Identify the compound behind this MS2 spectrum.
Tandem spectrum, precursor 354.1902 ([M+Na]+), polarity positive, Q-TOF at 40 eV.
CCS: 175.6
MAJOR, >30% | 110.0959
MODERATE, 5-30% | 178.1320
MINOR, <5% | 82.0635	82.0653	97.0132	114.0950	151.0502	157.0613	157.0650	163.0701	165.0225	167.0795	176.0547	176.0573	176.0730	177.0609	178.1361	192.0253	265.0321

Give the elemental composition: C17H25N5O2
Compound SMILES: c1cnn(CC2CCCCN2Cc2noc(C3CCOCC3)n2)c1
